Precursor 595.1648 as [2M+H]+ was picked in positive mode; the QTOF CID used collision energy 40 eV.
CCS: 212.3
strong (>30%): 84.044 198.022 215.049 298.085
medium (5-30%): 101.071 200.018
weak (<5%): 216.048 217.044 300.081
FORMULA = C12H15N3O4S
RDBE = 7
SMILES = CS(=O)(=O)Nc1ccccc1C(=O)NC1CNC(=O)C1
NAME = 2-methanesulfonamido-N-(5-oxopyrrolidin-3-yl)benzamide
